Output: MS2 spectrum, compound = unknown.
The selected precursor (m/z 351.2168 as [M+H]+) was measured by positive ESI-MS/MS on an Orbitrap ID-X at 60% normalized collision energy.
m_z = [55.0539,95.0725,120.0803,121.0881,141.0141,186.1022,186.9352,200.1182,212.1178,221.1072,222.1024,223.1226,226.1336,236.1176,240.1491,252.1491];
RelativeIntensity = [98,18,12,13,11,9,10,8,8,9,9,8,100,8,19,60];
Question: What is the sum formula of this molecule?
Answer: C21H26N4O
Question: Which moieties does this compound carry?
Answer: amide; aniline nitrogen; benzene ring; piperidine; pyrimidine
Question: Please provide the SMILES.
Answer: Cc1ccccc1Nc1nccc(C2CCCN(C(=O)C3CCC3)C2)n1
